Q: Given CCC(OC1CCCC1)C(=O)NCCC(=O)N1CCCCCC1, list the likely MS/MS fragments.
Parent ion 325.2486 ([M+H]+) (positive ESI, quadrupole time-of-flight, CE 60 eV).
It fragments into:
strong (>30%): 100.1123 154.1231
medium (5-30%): 72.0445 83.0857 98.0968 126.0919 142.1226
weak (<5%): 69.0704
Ion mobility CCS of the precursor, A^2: 186.5
